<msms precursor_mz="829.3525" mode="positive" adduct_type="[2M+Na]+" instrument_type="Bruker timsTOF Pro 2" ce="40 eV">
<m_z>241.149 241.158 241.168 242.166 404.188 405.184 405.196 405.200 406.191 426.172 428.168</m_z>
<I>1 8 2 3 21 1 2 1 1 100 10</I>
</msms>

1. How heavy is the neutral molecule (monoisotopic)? 403.1817
2. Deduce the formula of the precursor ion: C44H58N2NaO8S2+
3. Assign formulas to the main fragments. 426.172 C22H29NNaO4S+
4. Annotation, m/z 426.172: C22H29NNaO4S+
5. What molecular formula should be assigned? C22H29NO4S
6. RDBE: 9
7. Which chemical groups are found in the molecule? amide, sulfone, methoxy, benzene ring
8. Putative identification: N-(1,1-dioxo-1lambda6-thiolan-3-yl)-3-(4-methoxyphenyl)adamantane-1-carboxamide
9. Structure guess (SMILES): COc1ccc(C23CC4CC(CC(C(=O)NC5CCS(=O)(=O)C5)(C4)C2)C3)cc1
